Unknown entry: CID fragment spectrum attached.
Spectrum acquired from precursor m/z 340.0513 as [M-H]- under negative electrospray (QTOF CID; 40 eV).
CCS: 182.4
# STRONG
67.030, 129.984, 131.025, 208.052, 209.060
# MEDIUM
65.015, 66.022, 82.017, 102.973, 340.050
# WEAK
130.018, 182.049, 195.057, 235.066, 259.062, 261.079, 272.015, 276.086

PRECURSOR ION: C15H10N5O3S-
FORMULA: C15H11N5O3S
RDBE: 13
SMILES: O=S(=O)(Nc1ccc2nc(-c3ccccn3)oc2c1)c1cn[nH]c1
